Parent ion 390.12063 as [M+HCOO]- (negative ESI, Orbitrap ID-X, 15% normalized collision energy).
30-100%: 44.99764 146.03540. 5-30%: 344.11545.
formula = C19H15N5O2
neutral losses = CH2O2 (formic acid from the adduct) to 344.11545
rdbe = 15
groups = amide; benzene ring; pyridine
smiles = O=C(NCCn1nnc2ccccc2c1=O)c1ccc2ncccc2c1
